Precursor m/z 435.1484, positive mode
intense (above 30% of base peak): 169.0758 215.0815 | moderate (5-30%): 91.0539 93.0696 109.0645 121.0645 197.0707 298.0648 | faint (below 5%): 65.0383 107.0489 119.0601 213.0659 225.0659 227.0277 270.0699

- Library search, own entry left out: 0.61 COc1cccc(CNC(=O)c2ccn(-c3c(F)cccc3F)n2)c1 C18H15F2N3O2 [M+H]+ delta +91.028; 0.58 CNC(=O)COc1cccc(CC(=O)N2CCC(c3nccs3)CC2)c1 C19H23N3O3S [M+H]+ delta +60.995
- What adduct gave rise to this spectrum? [M+H]+
- What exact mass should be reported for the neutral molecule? 434.1413
- Elemental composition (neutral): C23H22N4O3S
- Main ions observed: 121.0645 C8H9O+, 109.0645 C7H9O+, 93.0696 C7H9+, 91.0539 C7H7+
- Structural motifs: amide; methoxy; thioether; benzene ring; pyrimidine
- Structure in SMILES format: COc1ccccc1CNC(=O)CSc1nc2c(-c3ccccc3)c[nH]c2c(=O)n1C
- Instrument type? Orbitrap ID-X
- Collision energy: NCE 60
